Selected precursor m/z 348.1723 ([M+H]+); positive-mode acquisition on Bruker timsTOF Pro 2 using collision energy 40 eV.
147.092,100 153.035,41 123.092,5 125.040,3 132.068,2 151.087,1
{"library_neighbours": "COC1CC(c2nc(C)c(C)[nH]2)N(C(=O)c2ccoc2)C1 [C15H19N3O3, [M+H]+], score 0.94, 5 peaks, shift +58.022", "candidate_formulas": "C18H22FN3O3 (+1.5 ppm), C14H21N9S (+2.8 ppm), C9H27FN7O2PS (-5.3 ppm), C10H23F2N5O6 (+9.7 ppm); 51 CHNOPSFCl formulas within 10 ppm", "formula": "C18H22FN3O3", "smiles": "COc1cccc(C(=O)N2CC(OC)CC2c2nc(C)c(C)[nH]2)c1F"}
